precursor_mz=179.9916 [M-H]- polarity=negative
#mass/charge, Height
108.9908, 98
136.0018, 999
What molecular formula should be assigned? C5H2F3NO3. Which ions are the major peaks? 136.0018 C4HF3NO-. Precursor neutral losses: CO2 (carbon dioxide) to 136.0018. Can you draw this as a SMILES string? O=C(O)c1ocnc1C(F)(F)F. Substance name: 4-(trifluoromethyl)-1,3-oxazole-5-carboxylic acid. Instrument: Orbitrap ID-X. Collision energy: NCE 15%.
